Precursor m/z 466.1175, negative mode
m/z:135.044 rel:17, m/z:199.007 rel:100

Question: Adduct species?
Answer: [M+HCOO]-
Question: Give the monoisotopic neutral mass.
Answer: 421.1195
Question: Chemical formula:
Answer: C20H23NO7S
Question: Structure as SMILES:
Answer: COc1ccc(CNC(=O)CCS(=O)(=O)c2ccc3c(c2)OCCO3)cc1OC
Question: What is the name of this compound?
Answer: 3-(2,3-dihydro-1,4-benzodioxine-6-sulfonyl)-N-[(3,4-dimethoxyphenyl)methyl]propanamide
Question: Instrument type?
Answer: Bruker timsTOF Pro 2
Question: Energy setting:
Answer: 40 eV
Question: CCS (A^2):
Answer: 202.6
